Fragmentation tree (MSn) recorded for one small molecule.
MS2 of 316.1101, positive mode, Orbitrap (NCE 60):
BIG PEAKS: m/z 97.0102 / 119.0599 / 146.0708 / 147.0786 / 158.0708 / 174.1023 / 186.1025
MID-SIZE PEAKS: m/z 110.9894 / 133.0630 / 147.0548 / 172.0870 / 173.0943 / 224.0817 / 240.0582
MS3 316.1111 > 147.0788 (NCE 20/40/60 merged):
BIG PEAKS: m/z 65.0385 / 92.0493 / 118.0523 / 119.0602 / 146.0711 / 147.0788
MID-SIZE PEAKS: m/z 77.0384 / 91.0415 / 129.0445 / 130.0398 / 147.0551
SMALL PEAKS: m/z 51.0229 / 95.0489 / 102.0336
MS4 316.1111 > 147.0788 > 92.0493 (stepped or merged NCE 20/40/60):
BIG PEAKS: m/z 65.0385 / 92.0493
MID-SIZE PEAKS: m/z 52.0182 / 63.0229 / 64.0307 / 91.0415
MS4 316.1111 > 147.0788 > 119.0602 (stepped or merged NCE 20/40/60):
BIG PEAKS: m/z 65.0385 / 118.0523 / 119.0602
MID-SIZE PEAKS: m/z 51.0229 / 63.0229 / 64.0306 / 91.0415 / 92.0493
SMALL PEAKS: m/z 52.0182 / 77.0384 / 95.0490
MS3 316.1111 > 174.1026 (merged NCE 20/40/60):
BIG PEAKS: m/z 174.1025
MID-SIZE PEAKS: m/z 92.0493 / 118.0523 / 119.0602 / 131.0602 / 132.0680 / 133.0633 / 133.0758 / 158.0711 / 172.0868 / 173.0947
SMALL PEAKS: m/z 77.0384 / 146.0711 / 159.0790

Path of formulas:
C16H18N3O2S+ -(C8H9O2S)-> C8H9N3+ -(CH2N)-> C7H7N2+
C16H18N3O2S+ -(C6H6O2S)-> C10H12N3+
Question: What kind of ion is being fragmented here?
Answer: [M+H]+
Question: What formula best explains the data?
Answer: C16H17N3O2S
Question: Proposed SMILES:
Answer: c1(NCCCO)nc2ccccc2n1CC(=O)c1cccs1
Question: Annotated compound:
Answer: 2-{2-[(3-hydroxypropyl)amino]-1H-benzimidazol-1-yl}-1-(2-thienyl)ethanone
